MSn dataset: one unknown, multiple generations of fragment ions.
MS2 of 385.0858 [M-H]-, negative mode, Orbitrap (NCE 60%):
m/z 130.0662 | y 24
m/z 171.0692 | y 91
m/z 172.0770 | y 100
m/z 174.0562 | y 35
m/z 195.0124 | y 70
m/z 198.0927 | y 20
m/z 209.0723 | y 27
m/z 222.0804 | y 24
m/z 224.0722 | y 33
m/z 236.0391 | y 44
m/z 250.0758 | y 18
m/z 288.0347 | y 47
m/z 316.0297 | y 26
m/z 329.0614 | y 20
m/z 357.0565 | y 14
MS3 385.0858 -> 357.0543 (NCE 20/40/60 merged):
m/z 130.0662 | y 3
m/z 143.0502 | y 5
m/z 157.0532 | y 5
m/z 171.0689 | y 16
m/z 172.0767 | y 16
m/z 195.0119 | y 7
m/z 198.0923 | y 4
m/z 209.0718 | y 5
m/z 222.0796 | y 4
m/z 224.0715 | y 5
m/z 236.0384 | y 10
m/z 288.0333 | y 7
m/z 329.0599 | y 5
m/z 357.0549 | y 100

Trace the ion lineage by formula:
C19H17N2O5S- -(C2H4)-> C17H13N2O5S-
FORMULA	C19H18N2O5S
NAME	N-(2,3-DIHYDRO-1,4-BENZODIOXIN-6-YL)-4-(3,5-DIMETHYL-1,2-OXAZOL-4-YL)BENZENE-1-SULFONAMIDE
SMILES	Cc1noc(C)c1-c1ccc(S(=O)(=O)Nc2ccc3c(c2)OCCO3)cc1
